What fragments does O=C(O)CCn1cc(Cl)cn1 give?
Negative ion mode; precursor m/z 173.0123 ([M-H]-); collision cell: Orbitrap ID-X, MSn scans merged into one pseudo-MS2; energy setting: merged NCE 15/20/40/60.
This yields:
100.9909	100
73.9801	12
65.0143	8
173.0119	5
64.0065	3
